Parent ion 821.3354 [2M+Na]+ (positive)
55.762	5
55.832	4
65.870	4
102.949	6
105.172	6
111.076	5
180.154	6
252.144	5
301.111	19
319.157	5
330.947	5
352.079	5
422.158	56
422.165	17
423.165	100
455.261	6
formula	C20H25N5O2S
smiles	CC(C(=O)N1CCCC1)N1CCN(C(=O)c2cnc(-c3ccccn3)s2)CC1
instrument	Bruker timsTOF Pro 2
collision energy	60 eV
ccs	221.4
